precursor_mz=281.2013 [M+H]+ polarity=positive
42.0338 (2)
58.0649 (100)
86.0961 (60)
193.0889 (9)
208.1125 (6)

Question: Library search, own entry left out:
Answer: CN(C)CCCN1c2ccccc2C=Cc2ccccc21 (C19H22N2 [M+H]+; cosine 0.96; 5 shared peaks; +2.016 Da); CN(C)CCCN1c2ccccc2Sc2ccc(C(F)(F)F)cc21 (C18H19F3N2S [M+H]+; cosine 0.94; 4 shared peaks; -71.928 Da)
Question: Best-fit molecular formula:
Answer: C19H24N2
Question: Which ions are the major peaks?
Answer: 193.0889 C14H11N+, 86.0961 C5H12N+, 58.0649 C3H8N+
Question: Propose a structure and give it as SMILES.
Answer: CN(C)CCCN1c2ccccc2CCc2ccccc21
Question: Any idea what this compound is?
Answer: imipramine
Question: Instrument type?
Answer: Orbitrap ID-X
Question: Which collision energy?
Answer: NCE 60%
